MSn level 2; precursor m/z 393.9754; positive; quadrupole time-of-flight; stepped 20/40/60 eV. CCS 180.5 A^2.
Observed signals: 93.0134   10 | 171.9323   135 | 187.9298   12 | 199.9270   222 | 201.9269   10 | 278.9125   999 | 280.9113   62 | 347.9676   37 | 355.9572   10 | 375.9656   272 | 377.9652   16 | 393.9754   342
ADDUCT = [M+H]+
FORMULA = C13H13BrFNO5S
SMILES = c1(Br)cc(C(=O)N2CCC(C(=O)O)C2)c(F)c(S(C)(=O)=O)c1
